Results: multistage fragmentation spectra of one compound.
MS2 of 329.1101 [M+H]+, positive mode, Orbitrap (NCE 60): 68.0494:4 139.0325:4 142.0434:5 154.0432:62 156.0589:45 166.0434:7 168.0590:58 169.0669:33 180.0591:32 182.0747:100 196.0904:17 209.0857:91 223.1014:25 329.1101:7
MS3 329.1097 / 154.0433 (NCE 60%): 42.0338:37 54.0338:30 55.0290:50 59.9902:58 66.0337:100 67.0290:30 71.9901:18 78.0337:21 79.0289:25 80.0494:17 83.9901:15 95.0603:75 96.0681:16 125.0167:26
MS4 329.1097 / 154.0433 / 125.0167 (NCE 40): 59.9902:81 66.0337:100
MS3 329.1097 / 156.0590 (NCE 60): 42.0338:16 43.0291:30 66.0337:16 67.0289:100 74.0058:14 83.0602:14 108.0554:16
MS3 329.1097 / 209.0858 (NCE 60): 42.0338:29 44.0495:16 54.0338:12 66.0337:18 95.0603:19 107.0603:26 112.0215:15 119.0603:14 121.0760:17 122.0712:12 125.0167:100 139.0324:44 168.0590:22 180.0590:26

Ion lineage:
C13H21N4O2S2+, minus C7H13NO2S gives C6H8N3S+, minus CH3N gives C5H5N2S+
C13H21N4O2S2+, minus C7H11NO2S gives C6H10N3S+
C13H21N4O2S2+, minus C4H8O2S gives C9H13N4S+
Formula	C13H20N4O2S2
Smiles	CSc1nc(C)cc(N2CCN(S(=O)(=O)C3CC3)CC2)n1
